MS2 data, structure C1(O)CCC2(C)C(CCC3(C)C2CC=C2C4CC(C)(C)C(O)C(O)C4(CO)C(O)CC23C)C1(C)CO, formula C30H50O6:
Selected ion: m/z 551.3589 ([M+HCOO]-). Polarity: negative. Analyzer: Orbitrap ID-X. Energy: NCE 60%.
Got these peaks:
strong, >30%	44.9976, 101.0601 [C5H9O2-], 455.3156 [C29H43O4-], 505.3531 [C30H49O6-]
medium, 5-30%	385.2726 [C25H37O3-], 401.2703 [C25H37O4-], 407.2949 [C28H39O2-], 425.3048 [C28H41O3-], 427.3217 [C28H43O3-], 437.3042 [C29H41O3-], 439.3207 [C29H43O3-], 457.3311 [C29H45O4-]
